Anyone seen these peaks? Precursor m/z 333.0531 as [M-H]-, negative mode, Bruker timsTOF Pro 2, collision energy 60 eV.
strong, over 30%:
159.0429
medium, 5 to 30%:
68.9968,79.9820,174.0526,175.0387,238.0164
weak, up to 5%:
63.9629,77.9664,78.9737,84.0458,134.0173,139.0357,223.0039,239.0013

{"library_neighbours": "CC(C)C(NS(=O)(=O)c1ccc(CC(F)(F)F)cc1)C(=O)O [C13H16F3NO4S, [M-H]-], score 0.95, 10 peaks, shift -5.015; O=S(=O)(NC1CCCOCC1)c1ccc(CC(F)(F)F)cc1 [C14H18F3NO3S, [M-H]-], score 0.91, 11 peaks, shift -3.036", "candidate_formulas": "C13H13F3N2O3S (+1.4 ppm), C16H7FN6O2 (-3.2 ppm), C8H16F2N4O4S2 (+6.8 ppm), C12H16Cl2F4N2 (-6.9 ppm), C23H10O3 (-7.8 ppm); 106 CHNOPSFCl formulas within 10 ppm", "formula": "C13H13F3N2O3S", "fragments": "238.0164 C8H7F3NO2S-; 159.0429 C8H6F3-; 68.9968 CF3-", "groups": "sulfonamide, benzene ring, trifluoromethyl", "smiles": "Cc1noc(NS(=O)(=O)c2ccc(CC(F)(F)F)cc2)c1C", "name": "N-(3,4-dimethyl-1,2-oxazol-5-yl)-4-(2,2,2-trifluoroethyl)benzene-1-sulfonamide"}
